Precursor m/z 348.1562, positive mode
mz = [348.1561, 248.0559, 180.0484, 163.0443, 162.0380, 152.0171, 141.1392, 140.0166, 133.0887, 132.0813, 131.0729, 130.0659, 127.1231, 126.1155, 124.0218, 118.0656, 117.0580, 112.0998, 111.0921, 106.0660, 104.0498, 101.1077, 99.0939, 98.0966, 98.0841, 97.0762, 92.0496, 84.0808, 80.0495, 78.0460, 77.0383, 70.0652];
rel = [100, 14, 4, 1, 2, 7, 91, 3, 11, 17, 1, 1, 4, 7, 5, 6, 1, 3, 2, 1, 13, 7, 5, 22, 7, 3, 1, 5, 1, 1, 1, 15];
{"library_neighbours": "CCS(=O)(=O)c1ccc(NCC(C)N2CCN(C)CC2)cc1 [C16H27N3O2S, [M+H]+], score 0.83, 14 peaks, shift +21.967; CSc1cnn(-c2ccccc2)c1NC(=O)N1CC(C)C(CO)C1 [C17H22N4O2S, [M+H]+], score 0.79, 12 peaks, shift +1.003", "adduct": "[M+H]+", "neutral_mass": "347.1479", "formula": "C15H23F2N3O2S", "fragments": "248.0559 C10H12F2NO2S+; 141.1392 C8H17N2+; 133.0887 C9H11N+; 132.0813 C9H10N+; 104.0498 C7H6N+; 98.0966 C6H12N+; 98.0841 C5H10N2+; 70.0652 C4H8N+", "smiles": "CC(CNc1ccccc1S(=O)(=O)C(F)F)N1CCN(C)CC1", "instrument": "Bruker timsTOF Pro 2", "collision_energy": "stepped 20/40/60 eV", "ccs": "170.4"}
